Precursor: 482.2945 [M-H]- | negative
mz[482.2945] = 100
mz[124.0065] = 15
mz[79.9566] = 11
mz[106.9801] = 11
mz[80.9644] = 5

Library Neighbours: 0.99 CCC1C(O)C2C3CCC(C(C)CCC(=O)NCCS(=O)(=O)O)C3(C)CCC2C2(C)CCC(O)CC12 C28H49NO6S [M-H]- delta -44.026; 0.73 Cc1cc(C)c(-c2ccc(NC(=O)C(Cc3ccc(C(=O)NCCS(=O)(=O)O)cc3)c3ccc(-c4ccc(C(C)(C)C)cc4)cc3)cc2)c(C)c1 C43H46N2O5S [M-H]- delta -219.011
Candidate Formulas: C26H45NO5S (-0.1 ppm), C19H40ClF2N9O (+1.1 ppm), C27H47ClNO2P (-3.1 ppm), C23H47Cl2N3O3 (+4.8 ppm); 35 CHNOPSFCl formulas within 5 ppm
Formula: C26H45NO5S
Diagnostic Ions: 124.0065 = taurine; 79.9566 = SO3 radical anion
Np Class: Terpenoids / Steroids
Name: Taurolithocholic acid
Smiles: CC(CCC(=O)NCCS(=O)(=O)O)C1CCC2C3CCC4CC(O)CCC4(C)C3CCC12C
Main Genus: Homo
Instrument: Orbitrap ID-X
Collision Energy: 60% (normalized)
